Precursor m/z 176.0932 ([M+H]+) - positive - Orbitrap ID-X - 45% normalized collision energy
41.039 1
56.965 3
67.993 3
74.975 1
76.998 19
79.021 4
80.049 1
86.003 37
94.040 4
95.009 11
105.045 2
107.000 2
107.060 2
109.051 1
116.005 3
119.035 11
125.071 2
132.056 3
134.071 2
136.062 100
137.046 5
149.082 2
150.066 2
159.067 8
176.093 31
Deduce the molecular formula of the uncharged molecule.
C8H9N5
Main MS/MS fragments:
159.067 C8H7N4+; 136.062 C5H6N5+; 119.035 C5H3N4+
Anything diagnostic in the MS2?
136.062 = protonated adenine
How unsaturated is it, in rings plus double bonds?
7
What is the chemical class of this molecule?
Organoheterocyclic compounds > Imidazopyrimidines > Purines and purine derivatives
Any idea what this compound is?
(Z)-9-Propenyladenine
Connectivity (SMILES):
CC=Cn1cnc2c(N)ncnc21
